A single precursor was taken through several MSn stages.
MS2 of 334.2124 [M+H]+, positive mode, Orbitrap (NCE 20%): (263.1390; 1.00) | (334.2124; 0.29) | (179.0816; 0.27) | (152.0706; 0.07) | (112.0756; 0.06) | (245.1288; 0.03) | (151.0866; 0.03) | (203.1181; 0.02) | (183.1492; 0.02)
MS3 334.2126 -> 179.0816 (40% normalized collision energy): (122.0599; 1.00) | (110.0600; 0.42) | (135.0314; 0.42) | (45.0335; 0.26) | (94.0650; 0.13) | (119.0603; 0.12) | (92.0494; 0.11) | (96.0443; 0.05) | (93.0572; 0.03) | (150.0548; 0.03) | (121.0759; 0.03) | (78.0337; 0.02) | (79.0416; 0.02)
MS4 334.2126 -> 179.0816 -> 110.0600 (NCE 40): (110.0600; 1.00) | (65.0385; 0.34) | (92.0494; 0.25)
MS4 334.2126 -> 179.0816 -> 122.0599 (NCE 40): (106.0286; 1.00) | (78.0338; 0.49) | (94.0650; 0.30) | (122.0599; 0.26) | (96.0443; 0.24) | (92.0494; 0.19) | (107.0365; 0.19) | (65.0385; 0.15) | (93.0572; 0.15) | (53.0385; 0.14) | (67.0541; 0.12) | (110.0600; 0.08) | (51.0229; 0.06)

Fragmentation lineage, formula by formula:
C18H28N3O3+ -(C9H17NO)-> C9H11N2O2+ -(C3H3NO)-> C6H8NO+
C18H28N3O3+ -(C9H17NO)-> C9H11N2O2+ -(C2H3NO)-> C7H8NO+
1. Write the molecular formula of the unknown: C18H27N3O3
2. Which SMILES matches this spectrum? COC(=O)C(c1cccnc1)N1CCC(CO)(NCC2CC2)CC1
